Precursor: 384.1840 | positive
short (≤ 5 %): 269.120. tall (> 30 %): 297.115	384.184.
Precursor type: [M+H]+
Suggest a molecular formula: C20H22FN5O2
What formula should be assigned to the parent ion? C20H23FN5O2+
For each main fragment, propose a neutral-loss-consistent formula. 297.115 C16H14FN4O+; 269.120 C15H14FN4+
Moieties: amide, aniline nitrogen, nitrile, benzene ring, piperidine, morpholine, pyrazole
Molecule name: 2-fluoro-6-{3-[4-(morpholine-4-carbonyl)-1H-pyrazol-3-yl]piperidin-1-yl}benzonitrile
Please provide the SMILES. N#Cc1c(F)cccc1N1CCCC(c2n[nH]cc2C(=O)N2CCOCC2)C1
MS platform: Bruker timsTOF Pro 2
Energy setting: 20 eV
Collision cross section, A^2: 186.5
